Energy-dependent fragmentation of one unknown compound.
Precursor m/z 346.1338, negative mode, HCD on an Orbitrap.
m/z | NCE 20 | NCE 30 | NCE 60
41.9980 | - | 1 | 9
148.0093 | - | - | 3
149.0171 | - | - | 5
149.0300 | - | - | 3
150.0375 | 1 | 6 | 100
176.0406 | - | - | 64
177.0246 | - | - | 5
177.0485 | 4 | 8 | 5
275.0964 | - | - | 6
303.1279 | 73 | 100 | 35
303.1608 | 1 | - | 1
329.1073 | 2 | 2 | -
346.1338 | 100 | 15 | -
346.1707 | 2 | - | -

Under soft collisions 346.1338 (C16H20N5O2S-) leads; under hard collisions 150.0375 (C8H8NS-) leads.
What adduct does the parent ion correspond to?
[M-H]-
Give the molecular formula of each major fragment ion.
303.1279 C15H19N4OS-, 176.0406 C9H8N2S-, 150.0375 C8H8NS-
Empirical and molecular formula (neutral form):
C16H21N5O2S
Predicted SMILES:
N#Cc1c(NC(=O)CN2CCC(NC(N)=O)C2)sc2c1CCCC2
